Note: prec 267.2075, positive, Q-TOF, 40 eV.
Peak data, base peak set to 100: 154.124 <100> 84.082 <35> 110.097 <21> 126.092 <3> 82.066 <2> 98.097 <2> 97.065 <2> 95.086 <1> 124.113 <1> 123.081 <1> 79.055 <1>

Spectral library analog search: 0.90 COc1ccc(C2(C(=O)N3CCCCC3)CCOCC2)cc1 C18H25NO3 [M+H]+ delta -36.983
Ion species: [M+H]+
So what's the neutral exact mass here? 266.1994
Formulas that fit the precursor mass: C15H26N2O2 (+3.0 ppm), C10H27ClN6 (+6.2 ppm), C8H23FN8O (+8.8 ppm); 5 CHNOPSFCl formulas within 10 ppm
Write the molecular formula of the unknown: C15H26N2O2
Unsaturation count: 4
Which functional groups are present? amide; tertiary amine; piperidine
Annotation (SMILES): N1(C(=O)CN2CCCC3COCCC32)CCCCC1
